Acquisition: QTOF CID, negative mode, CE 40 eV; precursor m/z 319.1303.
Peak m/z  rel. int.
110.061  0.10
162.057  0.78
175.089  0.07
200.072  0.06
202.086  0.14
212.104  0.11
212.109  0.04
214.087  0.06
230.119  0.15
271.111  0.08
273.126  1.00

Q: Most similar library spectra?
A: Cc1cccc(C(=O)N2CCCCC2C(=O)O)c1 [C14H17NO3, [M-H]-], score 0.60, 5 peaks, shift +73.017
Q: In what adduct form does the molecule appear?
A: [M+HCOO]-
Q: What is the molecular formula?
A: C15H18N2O3
Q: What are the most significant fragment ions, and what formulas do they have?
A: 273.126 C15H17N2O3-; 230.119 C14H16NO2-; 162.057 C9H8NO2-
Q: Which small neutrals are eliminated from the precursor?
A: CH2O2 (formic acid from the adduct) to 273.126
Q: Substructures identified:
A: amide; lactam; benzene ring
Q: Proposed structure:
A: CC1NC(=O)CCC1NC(=O)c1ccc2c(c1)COC2
